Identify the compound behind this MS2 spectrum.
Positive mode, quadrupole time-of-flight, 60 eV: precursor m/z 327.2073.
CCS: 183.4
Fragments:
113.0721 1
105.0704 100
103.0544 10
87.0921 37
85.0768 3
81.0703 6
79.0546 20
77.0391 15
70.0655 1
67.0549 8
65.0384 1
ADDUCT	[M+H]+
FORMULA	C20H26N2O2
SMILES	N1(C(=O)Cc2ccc(C)cc2)CCN(C(=O)CC2C=CCC2)CC1
